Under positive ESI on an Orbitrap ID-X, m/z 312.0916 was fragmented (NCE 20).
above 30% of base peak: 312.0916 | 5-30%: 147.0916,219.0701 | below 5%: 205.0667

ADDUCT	[M+H]+
FORMULA	C15H13N5OS
GROUPS	aniline nitrogen, benzene ring, furan
SMILES	CN(C)c1ccc(-c2nnc3sc(-c4ccco4)nn23)cc1
NAME	4-[6-(furan-2-yl)[1,2,4]triazolo[3,4-b][1,3,4]thiadiazol-3-yl]-N,N-dimethylaniline
